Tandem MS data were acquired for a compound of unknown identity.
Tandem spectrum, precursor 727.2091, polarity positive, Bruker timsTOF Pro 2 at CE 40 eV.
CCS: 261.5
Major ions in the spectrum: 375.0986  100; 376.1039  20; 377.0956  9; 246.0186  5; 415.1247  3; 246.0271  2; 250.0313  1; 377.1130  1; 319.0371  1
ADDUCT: [2M+Na]+
FORMULA: C16H20N2O5S
SMILES: CCC(C)N(CC(=O)O)S(=O)(=O)c1ccc(OC)c2cccnc12
NAME: 2-[N-(butan-2-yl)-5-methoxyquinoline-8-sulfonamido]acetic acid
